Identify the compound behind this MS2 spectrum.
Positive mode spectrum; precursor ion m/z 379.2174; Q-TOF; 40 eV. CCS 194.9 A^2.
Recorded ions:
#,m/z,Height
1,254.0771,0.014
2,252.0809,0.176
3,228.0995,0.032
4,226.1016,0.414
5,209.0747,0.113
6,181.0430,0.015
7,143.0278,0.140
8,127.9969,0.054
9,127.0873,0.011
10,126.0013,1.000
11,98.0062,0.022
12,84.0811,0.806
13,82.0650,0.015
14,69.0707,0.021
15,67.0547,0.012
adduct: [M+H]+
neutral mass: 378.2089
precursor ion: C19H31N4O2S+
fragments: 226.1016 C10H16N3OS+, 209.0747 C10H13N2OS+, 143.0278 C5H7N2OS+, 126.0013 C5H4NOS+, 84.0811 C5H10N+
diagnostic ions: 84.0811 = tetrahydropyridinium (piperidine type)
formula: C19H30N4O2S
rdbe: 7
groups: amide, urea, piperidine, thiazole, long alkyl chain
name: N-cyclooctyl-4-(4-methyl-1,3-thiazole-5-amido)piperidine-1-carboxamide
smiles: Cc1ncsc1C(=O)NC1CCN(C(=O)NC2CCCCCCC2)CC1
